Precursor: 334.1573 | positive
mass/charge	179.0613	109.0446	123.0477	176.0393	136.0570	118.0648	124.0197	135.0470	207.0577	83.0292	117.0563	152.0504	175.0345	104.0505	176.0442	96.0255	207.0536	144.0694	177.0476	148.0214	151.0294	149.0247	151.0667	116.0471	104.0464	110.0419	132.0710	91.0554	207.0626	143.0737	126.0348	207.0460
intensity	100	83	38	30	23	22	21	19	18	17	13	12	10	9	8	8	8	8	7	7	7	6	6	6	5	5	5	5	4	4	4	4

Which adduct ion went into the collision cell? [M+H]+
Chemical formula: C17H20FN3O3
Identify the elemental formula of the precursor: C17H21FN3O3+
Fragment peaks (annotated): 177.0476 C9H6FN2O+, 176.0393 C9H5FN2O+, 148.0214 C8H3FNO+, 136.0570 C8H7FN+, 110.0419 C6H5FN+
What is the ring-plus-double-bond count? 9
Structure, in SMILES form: O=C(c1cc(N2CCNC2=O)ccc1F)N1CCC2OCCC2C1
Instrument: Bruker timsTOF Pro 2
Collision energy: 60 eV
CCS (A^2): 174.5
